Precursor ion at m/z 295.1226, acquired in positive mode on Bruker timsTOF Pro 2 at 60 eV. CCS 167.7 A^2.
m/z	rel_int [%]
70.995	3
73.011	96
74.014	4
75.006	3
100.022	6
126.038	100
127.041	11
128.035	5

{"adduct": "[M+H]+", "formula": "C13H18N4O2S", "fragments": "126.038 C6H8NS+; 100.022 C4H6NS+", "smiles": "CCc1onc(C)c1NC(=O)NC(C)c1ncc(C)s1"}
